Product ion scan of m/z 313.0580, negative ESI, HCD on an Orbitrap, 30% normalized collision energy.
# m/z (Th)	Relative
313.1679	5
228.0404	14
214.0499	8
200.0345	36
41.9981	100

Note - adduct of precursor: [M-H]-
Chemical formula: C14H10N4O5
Major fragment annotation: 228.0404 C11H6N3O3-; 200.0345 C11H6NO3-; 41.9981 CNO-
Is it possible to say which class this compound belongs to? Imidazolidines
What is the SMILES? O=C1CN(N=Cc2ccc(-c3ccc([N+](=O)[O-])cc3)o2)C(=O)N1
What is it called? dantrolene
